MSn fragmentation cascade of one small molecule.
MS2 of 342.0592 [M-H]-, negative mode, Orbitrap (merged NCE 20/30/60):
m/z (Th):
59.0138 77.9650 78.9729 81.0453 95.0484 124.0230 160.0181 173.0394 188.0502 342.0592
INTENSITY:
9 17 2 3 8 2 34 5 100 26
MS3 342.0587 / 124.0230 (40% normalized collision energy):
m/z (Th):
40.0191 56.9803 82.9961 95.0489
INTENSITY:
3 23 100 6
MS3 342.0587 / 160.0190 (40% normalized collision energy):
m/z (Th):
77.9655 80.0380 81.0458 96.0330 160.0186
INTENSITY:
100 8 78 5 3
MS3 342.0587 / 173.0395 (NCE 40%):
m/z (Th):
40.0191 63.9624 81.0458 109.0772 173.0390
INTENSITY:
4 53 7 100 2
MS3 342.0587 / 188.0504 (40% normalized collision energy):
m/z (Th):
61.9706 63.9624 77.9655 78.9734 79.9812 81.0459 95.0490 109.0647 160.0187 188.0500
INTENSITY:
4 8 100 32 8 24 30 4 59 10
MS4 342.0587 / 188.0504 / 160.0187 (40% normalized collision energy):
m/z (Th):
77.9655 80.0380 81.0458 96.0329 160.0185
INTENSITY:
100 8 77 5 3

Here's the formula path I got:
C13H16N3O4S2-, minus C7H10N2O4S gives C6H6NS-
C13H16N3O4S2-, minus C7H7NO2S gives C6H9N2O2S-
C13H16N3O4S2-, minus C7H6O2S gives C6H10N3O2S-, minus C2H4 gives C4H6N3O2S-
Q: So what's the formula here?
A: C13H17N3O4S2
Q: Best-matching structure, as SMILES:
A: CCn1cc(S(=O)(=O)NC(CC(=O)O)c2ccsc2)nc1C
